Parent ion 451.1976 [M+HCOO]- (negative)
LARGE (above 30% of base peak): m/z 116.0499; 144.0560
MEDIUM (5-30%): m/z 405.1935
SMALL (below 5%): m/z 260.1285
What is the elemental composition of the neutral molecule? C23H26N4O3
Annotated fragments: 144.0560 C8H6N3-; 116.0499 C8H6N-
Functional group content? ester; ketone; benzene ring
SMILES: C(C)OC(=O)C1=C(C)NC2=C(C(=O)CC(C)(C)C2)C1c1cn(-c2ccccc2)nn1
Instrument: Orbitrap ID-X
Energy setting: 20% (normalized)
